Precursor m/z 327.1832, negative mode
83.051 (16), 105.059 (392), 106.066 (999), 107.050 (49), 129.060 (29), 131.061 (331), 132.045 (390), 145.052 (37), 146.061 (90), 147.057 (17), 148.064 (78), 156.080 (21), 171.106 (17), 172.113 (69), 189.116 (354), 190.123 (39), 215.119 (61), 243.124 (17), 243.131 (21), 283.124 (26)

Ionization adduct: [M-H]-. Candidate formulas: C18H24N4O2 (+1.7 ppm), C13H24F4N4O (+5.6 ppm), C14H30ClFN2O3 (-7.4 ppm), C12H29ClN4O4 (+8.4 ppm); 30 CHNOPSFCl formulas within 10 ppm. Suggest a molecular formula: C18H24N4O2. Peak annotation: 132.045 C8H6NO-, 106.066 C7H8N-, 105.059 C7H7N-. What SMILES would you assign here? Cc1cc(C(=O)NCc2ccnn2C)ccc1NC(=O)CC(C)C. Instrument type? Bruker timsTOF Pro 2. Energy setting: 60 eV. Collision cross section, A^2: 193.7.
